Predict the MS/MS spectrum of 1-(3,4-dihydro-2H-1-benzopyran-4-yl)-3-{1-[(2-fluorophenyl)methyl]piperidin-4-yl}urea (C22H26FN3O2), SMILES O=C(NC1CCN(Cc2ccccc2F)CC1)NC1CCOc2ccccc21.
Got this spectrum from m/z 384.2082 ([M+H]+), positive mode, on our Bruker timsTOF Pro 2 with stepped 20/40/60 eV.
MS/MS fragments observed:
strong (>30%): 105.070 [C8H9+] 109.045 [C7H6F+] 133.065 192.119 [C12H15FN+] 209.145 [C12H18FN2+] 384.209 [C22H27FN3O2+]
medium (5-30%): 77.038 [C6H5+] 79.054 [C6H7+] 103.055 [C8H7+] 235.124 [C13H16FN2O+] 252.151 [C13H19FN3O+]
weak (<5%): 83.029
CCS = 191.8
